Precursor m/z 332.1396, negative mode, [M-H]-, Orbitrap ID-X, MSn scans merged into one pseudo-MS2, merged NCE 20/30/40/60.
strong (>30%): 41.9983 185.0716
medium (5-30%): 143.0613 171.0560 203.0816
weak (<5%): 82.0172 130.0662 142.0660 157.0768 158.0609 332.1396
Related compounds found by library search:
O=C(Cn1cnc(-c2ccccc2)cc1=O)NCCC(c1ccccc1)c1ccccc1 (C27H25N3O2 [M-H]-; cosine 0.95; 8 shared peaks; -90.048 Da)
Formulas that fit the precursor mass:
C10H25FN3O6P (+1.1 ppm), C10H17F2N9O2 (-1.4 ppm), C20H19N3O2 (-2.6 ppm); 23 CHNOPSFCl formulas within 5 ppm
Q: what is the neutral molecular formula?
C20H19N3O2
Which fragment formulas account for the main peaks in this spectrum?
185.0716 C11H9N2O-; 171.0560 C10H7N2O-; 143.0613 C9H7N2-; 41.9983 CNO-
Which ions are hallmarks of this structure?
41.9983 = cyanate
Please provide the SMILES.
CC(NC(=O)Cn1cnc(-c2ccccc2)cc1=O)c1ccccc1
